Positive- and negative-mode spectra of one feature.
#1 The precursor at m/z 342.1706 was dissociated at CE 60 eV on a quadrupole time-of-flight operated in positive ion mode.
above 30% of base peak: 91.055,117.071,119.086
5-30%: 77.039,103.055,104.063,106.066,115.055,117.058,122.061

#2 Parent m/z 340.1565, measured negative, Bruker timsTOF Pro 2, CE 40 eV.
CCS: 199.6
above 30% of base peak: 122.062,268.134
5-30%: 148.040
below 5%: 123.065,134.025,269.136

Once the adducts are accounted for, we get 341.1633 from 342.1706 as [M+H]+, 341.1638 from 340.1565 as [M-H]-.
Formula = C20H23NO4
Fragments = from the [M-H]- precursor, 268.134 C17H18NO2-; 148.040 C8H6NO2-; 122.062 C7H8NO-
Smiles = Cc1ccc(C(C)C(=O)Nc2ccc(C)c(OC(C)C(=O)O)c2)cc1
